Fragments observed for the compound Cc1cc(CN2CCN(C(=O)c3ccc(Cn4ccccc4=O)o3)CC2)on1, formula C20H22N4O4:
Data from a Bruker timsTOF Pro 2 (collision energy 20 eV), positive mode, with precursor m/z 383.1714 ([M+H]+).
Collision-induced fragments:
>30%: [178.098 [C9H12N3O+] 288.135 [C15H18N3O3+]]
5-30%: [192.090 [C10H12N2O2+] 205.098 [C11H13N2O2+] 206.095 383.172 [C20H23N4O4+]]
<5%: [246.124 [C13H16N3O2+] 260.140 [C14H18N3O2+]]
